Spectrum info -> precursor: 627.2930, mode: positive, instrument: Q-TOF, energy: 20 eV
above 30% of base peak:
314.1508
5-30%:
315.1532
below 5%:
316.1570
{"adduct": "[2M+H]+", "formula": "C17H19N3O3", "rdbe": "10"}
